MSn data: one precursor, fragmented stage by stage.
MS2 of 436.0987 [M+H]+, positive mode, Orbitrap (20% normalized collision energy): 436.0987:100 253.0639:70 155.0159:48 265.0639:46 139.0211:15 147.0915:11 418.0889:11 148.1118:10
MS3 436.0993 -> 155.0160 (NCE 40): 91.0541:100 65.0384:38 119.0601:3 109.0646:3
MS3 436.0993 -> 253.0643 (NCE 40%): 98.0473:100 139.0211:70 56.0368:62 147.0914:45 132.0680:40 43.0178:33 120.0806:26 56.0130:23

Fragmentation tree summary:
C19H22N3O5S2+ -(C12H15N3O3S)-> C7H7O2S+
C19H22N3O5S2+ -(C8H9NO2S)-> C11H13N2O3S+
- Predicted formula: C19H21N3O5S2
- Putative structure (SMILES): Cc1ccc(S(=O)(=O)Cc2noc(CCNS(=O)(=O)c3ccc(C)cc3)n2)cc1
- Structure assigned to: 4-METHYL-N-(2-{3-[(4-METHYLBENZENESULFONYL)METHYL]-1,2,4-OXADIAZOL-5-YL}ETHYL)BENZENE-1-SULFONAMIDE
